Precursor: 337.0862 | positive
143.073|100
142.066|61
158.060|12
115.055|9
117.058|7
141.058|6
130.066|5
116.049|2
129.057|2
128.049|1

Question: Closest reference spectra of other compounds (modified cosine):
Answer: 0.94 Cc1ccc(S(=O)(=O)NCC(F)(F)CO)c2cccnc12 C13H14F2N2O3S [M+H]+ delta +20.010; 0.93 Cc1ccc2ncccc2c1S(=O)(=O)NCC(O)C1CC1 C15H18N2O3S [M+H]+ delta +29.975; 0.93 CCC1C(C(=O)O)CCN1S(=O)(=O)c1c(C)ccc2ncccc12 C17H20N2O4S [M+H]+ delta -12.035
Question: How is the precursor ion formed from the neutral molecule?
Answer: [M+H]+
Question: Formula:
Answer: C15H16N2O5S
Question: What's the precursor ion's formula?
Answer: C15H17N2O5S+
Question: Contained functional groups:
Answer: carboxylic acid, sulfonamide, benzene ring, pyridine, morpholine
Question: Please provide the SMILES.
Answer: Cc1ccc2ncccc2c1S(=O)(=O)N1CCOCC1C(=O)O
Question: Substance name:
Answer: 4-[(6-methylquinolin-5-yl)sulfonyl]morpholine-3-carboxylic acid
Question: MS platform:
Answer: Bruker timsTOF Pro 2
Question: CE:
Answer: 60 eV
Question: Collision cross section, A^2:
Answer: 169.3
